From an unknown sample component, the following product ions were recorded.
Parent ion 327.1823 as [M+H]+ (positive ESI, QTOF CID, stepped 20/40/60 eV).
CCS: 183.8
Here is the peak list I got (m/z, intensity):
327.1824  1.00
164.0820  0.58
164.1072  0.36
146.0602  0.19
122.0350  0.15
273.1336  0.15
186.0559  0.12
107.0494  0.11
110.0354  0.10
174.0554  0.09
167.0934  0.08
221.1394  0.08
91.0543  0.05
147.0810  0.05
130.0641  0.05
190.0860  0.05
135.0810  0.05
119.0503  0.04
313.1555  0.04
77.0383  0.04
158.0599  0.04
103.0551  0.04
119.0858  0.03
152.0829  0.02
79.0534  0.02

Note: [M+H]+ assumed; M = 327.1823 - 1.0073 = 326.1750 Da.
Formula: C18H22N4O2, +2.3 ppm, RDBE 10 (one of 33 candidates at 10 ppm).
Explaining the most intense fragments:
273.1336 C14H17N4O2+, loss of C4H6
186.0559 C11H8NO2+, loss of C7H15N3
164.1072 C10H14NO+, loss of C8H9N3O
164.0820 C8H10N3O+, loss of C10H13NO
146.0602 C9H8NO+, loss of C9H15N3O
122.0350 C5H4N3O+, loss of C13H19NO
107.0494 C7H7O+, loss of C11H16N4O
Taken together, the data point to C1(n2cc(NC(=O)N3Cc4ccccc4OCC3C)cn2)CCC1 (C18H22N4O2).
